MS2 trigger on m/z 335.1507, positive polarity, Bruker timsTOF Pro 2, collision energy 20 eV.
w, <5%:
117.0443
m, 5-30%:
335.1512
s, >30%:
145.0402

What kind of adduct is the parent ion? [M+H]+
From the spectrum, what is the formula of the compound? C19H18N4O2
Q: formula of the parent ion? C19H19N4O2+
Resolved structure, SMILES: CN(C(=O)c1cccc2[nH]ncc12)C1CCN(c2ccccc2)C1=O
What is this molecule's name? N-methyl-N-(2-oxo-1-phenylpyrrolidin-3-yl)-1H-indazole-4-carboxamide
